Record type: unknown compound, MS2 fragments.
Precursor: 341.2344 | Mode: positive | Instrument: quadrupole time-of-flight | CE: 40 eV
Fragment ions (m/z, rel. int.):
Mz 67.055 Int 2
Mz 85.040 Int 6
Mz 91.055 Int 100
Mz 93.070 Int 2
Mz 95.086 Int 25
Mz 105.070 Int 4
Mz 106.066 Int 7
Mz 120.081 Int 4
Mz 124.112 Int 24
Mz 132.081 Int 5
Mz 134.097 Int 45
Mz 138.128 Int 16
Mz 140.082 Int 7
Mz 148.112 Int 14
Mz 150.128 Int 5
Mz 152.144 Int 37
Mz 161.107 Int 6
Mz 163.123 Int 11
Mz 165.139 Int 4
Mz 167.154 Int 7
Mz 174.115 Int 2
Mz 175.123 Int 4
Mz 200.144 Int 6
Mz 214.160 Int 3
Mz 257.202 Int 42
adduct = [M+H]+
neutral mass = 340.2263
precursor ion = C20H29N4O+
fragments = 257.202 C17H25N2+; 134.097 C9H12N+; 91.055 C7H7+
diagnostic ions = 91.055 = benzyl/tropylium
formula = C20H28N4O
rdbe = 9
groups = tertiary amine; benzene ring; piperazine
smiles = Cc1nnc(CN2CCN(Cc3ccccc3)C3(CCCCC3)C2)o1
